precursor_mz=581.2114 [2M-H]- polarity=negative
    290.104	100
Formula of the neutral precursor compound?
C15H17NO5
Which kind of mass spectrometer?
Bruker timsTOF Pro 2
CE:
20 eV
CCS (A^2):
225.5
